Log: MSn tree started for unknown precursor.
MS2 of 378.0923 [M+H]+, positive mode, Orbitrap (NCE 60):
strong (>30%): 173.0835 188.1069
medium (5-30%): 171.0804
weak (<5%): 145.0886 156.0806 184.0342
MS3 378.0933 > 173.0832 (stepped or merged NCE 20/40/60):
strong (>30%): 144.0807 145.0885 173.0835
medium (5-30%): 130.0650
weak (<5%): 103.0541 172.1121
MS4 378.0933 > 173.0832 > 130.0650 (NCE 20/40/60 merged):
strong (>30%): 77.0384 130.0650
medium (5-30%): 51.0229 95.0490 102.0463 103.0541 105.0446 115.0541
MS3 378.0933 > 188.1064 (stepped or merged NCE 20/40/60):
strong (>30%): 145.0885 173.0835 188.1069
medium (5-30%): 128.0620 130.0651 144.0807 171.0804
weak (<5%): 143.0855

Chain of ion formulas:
C19H21ClNO3S+ -(C7H7ClO2S)-> C12H14NO+
Suggest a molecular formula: C19H20ClNO3S
2D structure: COc1cccc2c1N(S(=O)(=O)c1ccc(Cl)cc1)C(C)(C)C=C2C
What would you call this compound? 1-[(4-chlorophenyl)sulfonyl]-2,2,4-trimethyl-1,2-dihydro-8-quinolinyl methyl ether
